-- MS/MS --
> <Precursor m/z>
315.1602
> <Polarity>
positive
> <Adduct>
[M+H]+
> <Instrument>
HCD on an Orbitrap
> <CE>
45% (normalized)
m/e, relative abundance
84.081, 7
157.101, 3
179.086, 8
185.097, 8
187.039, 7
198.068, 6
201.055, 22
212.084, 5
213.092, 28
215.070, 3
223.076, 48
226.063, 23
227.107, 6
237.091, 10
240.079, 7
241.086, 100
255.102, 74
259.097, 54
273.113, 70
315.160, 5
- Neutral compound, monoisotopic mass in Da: 314.1518
- formula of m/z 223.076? C15H11O2+
- Predicted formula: C19H22O4
- Proper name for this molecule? Rutamarin alcohol
- Please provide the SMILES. C=CC(C)(C)c1cc2cc3c(cc2oc1=O)OC(C(C)(C)O)C3
